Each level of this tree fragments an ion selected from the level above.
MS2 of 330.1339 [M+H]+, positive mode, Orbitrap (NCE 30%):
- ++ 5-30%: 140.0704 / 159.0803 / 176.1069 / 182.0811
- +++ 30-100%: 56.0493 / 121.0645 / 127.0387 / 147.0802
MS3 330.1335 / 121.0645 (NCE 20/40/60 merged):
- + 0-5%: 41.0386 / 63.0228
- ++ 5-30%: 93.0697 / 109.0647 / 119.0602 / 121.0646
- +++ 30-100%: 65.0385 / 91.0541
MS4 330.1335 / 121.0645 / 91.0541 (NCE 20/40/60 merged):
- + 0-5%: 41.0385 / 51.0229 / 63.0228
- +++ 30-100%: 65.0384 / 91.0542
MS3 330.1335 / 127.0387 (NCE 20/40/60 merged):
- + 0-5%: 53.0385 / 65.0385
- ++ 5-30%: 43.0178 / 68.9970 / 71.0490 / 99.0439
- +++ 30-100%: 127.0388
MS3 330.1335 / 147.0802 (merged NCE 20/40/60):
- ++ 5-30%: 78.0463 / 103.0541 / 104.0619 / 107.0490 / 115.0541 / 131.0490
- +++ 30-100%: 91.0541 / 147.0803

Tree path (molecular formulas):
C18H20NO5+, minus C10H11NO4 gives C8H9O+, minus CH2O gives C7H7+
C18H20NO5+, minus C12H13NO2 gives C6H7O3+
- Best-fit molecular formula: C18H19NO5
- Give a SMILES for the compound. COc1ccccc1CC(=O)N1CC(Oc2cc(C)oc(=O)c2)C1
